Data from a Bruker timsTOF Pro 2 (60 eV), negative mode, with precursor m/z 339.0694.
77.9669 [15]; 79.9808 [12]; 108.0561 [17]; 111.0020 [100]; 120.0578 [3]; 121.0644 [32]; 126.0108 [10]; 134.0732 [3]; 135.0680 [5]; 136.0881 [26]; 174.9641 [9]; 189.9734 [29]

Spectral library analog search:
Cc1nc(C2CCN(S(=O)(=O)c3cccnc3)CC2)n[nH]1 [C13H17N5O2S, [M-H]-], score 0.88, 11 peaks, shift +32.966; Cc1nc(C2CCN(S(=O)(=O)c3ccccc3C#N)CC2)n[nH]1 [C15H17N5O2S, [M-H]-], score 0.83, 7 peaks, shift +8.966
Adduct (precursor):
[M-H]-
Formulas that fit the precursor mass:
C17H10F2N4O2 (-1.5 ppm), C14H17ClN4O2S (+1.8 ppm), C15H15F2N2O3P (-6.3 ppm), C12H16ClF3N4S (+9.0 ppm), C14H13F5O4 (+9.6 ppm); 108 CHNOPSFCl formulas within 10 ppm
Give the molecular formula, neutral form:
C14H17ClN4O2S
Hydrogen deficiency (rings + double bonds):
8
Groups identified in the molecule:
sulfonamide, benzene ring, piperidine, aryl chloride
Candidate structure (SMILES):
Cc1nc(C2CCN(S(=O)(=O)c3ccc(Cl)cc3)CC2)n[nH]1
Give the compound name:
1-(4-chlorobenzenesulfonyl)-4-(5-methyl-1H-1,2,4-triazol-3-yl)piperidine
